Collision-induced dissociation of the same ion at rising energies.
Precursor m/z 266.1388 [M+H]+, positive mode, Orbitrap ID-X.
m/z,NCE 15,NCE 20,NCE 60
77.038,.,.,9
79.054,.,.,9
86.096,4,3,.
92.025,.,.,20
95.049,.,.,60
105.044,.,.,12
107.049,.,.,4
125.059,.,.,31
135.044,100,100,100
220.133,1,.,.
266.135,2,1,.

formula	C14H19NO4
smiles	COc1ccc(C(=O)NC(CC(C)C)C(=O)O)cc1
